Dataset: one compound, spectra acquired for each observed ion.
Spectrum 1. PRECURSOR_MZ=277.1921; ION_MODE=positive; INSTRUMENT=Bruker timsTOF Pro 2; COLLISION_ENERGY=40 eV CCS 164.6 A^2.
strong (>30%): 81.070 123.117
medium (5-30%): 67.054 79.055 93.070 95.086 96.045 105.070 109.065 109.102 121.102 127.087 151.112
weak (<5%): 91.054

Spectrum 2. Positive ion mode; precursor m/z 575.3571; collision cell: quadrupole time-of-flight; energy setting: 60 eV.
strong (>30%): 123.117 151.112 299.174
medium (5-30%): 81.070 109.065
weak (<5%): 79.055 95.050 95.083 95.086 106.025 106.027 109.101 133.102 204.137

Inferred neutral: 276.1848 from 277.1921 as [M+H]+; 276.1839 from 575.3571 as [2M+Na]+
FORMULA: C16H24N2O2
FRAGMENTS: from the [M+H]+ precursor, 123.117 C9H15+, 109.102 C8H13+, 96.045 C5H6NO+, 95.086 C7H11+, 81.070 C6H9+
SMILES: CC(C)=CC1C(C(=O)N(C)Cc2cc(C)on2)C1(C)C
NAME: N,2,2-trimethyl-N-[(5-methyl-1,2-oxazol-3-yl)methyl]-3-(2-methylprop-1-en-1-yl)cyclopropane-1-carboxamide
